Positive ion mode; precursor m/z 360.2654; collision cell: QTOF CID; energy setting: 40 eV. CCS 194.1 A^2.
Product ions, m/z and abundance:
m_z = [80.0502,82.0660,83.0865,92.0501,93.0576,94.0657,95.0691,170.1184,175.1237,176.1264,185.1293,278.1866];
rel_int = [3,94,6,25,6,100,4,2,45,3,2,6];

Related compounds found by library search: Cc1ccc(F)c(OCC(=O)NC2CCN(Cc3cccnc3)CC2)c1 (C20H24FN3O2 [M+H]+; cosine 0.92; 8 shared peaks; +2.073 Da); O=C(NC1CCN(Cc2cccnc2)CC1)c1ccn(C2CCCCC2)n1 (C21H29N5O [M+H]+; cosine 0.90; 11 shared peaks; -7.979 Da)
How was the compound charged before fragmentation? [M+H]+
Calc. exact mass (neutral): 359.2573
Composition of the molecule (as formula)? C21H33N3O2
Connectivity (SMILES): CCC(OC1CCCCC1)C(=O)NC1CCN(Cc2cccnc2)CC1
What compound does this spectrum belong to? 2-(cyclohexyloxy)-N-{1-[(pyridin-3-yl)methyl]piperidin-4-yl}butanamide
